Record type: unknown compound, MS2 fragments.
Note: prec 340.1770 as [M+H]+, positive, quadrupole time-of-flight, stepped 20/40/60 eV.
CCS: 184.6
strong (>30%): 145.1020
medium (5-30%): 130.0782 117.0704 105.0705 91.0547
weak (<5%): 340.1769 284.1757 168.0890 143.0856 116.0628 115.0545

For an [M+H]+ ion, the uncharged species has mass 340.1770 - 1.0073 = 339.1697 Da.
Formula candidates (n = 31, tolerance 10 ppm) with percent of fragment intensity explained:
C18H21N5O2 +0.6 ppm, 100%
C15H22FN5O3 -2.8 ppm, 100%
C13H22ClN9 +3.1 ppm, 99%
C16H20F3N5 +7.8 ppm, 99%
In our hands C18H21N5O2 and C15H22FN5O3 covered the product ions equally; we went with C18H21N5O2 (+0.6 ppm, RDBE 11).
Candidate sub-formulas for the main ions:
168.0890 C6H10N5O+, loss of C12H12O
145.1020 C11H13+, loss of C7H9N5O2
143.0856 C11H11+, loss of C7H11N5O2
130.0782 C10H10+, loss of C8H12N5O2
117.0704 C9H9+, loss of C9H13N5O2
105.0705 C8H9+, loss of C10H13N5O2
91.0547 C7H7+, loss of C11H15N5O2; benzyl/tropylium
Which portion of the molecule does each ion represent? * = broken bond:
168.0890 *N1CC(n2cc(C(N)=O)nn2)C1
145.1020 *C1(C)CCCc2ccccc21
143.0856 *C1(C)CCCc2ccccc21
130.0782 *C1(*)CCCc2ccccc21
Output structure CC1(C(=O)N2CC(n3cc(C(N)=O)nn3)C2)CCCc2ccccc21, formula C18H21N5O2.
